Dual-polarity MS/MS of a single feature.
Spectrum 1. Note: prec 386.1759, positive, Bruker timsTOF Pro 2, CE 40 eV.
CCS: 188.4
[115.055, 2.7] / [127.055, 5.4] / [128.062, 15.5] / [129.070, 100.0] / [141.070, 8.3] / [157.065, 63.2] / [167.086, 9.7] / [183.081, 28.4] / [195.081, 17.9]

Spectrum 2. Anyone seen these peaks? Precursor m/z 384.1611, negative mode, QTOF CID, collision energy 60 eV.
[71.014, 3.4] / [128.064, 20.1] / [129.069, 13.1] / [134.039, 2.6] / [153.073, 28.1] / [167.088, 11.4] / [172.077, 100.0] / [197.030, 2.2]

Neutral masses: 385.1686 from 386.1759 as [M+H]+; 385.1684 from 384.1611 as [M-H]-.
Formula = C25H23NO3
Fragments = from the [M-H]- precursor, 172.077 C11H10NO-, 167.088 C13H11-, 153.073 C12H9-, 128.064 C10H8-, 71.014 C3H3O2-
Smiles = C(=O)(O)C(CNC(=O)C1C2Cc3ccccc3C21)Cc1ccc2ccccc2c1
